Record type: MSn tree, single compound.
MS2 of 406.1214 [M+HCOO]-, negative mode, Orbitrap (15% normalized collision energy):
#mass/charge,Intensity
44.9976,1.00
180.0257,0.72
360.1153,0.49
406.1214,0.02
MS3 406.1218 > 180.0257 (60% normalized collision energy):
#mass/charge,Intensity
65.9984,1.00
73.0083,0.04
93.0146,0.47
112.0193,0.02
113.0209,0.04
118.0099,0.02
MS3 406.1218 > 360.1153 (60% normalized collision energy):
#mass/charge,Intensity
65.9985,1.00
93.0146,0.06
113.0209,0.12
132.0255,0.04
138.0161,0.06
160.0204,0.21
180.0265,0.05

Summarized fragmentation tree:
C19H18F2N3O5- -(CH2O2)-> C18H16F2N3O3-
{"formula": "C18H17F2N3O3", "smiles": "Cc1noc(C)c1CCC(=O)NCc1cc(-c2ccc(F)cc2F)on1"}
